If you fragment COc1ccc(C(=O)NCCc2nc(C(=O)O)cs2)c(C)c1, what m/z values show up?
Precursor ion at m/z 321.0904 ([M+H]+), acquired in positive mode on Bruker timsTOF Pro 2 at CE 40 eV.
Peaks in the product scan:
mz,intensity,formula
77.039,20,C6H5+
91.055,69,C7H7+
121.065,208,C8H9O+
138.001,30,C6H4NOS+
149.060,999,C9H9O2+
CCS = 172.8
